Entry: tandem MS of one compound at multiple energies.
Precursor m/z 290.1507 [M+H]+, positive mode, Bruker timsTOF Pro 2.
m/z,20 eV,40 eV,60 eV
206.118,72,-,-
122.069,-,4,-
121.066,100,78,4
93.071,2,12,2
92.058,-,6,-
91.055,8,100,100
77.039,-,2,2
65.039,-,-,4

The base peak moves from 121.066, C8H9O+, at the lowest energy to 91.055, C7H7+, at the highest.
Q: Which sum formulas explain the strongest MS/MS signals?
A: 206.118 C12H16NO2+; 121.066 C8H9O+; 93.071 C7H9+; 91.055 C7H7+
Q: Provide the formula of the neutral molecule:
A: C15H19N3O3
Q: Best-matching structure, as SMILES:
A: n1oc(C2COCCN2Cc2ccccc2OC)nc1C
